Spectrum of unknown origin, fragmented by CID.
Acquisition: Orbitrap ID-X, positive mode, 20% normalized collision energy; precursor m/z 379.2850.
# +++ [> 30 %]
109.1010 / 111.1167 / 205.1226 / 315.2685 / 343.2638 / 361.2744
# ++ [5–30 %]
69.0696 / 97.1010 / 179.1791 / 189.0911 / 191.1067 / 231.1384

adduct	[M+H-H2O]+
formula	C23H40O5
smiles	CCC(C)CC(C)CC(CO)CC(C)C=C(C)C=C(CC(C)C(=O)O)C(=O)O
name	Radiclonic acid
